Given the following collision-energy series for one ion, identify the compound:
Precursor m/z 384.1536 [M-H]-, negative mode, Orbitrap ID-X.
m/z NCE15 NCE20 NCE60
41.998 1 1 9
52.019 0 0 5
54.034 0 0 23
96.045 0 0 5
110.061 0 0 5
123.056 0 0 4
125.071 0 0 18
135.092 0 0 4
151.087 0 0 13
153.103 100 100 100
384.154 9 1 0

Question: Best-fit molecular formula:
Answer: C18H22F3N3O3
Question: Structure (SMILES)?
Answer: O=C(NC1CC1)C1CCCN1C(=O)NCCc1ccc(OC(F)(F)F)cc1
